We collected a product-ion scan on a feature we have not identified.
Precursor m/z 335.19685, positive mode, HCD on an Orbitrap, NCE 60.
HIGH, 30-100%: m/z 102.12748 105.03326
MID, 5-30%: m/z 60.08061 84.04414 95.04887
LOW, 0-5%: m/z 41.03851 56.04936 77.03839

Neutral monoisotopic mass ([M+H]+): 335.19685 - 1.0073 = 334.1896 Da
13 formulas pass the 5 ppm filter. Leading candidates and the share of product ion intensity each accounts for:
C18H26N2O4 +0.9 ppm, 100%
C11H26N8O2S -1.1 ppm, 43%
C15H27FN2O5 -2.5 ppm, 43%
Scoring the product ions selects C18H26N2O4 (mass error +0.9 ppm, RDBE 7).
Working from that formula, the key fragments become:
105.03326 C7H5O+, loss of C11H22N2O3; benzoyl
102.12748 C6H16N+, loss of C12H11NO4
95.04887 C6H7O+, loss of C12H20N2O3
84.04414 C4H6NO+, loss of C14H21NO3
60.08061 C3H10N+, loss of C15H17NO4
Annotated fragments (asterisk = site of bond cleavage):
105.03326 *C(=O)c1ccccc1
102.12748 *N(CCC)CCC
We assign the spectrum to proglumide, formula C18H26N2O4, SMILES C(CC(NC(=O)c1ccccc1)C(=O)N(CCC)CCC)C(=O)O.
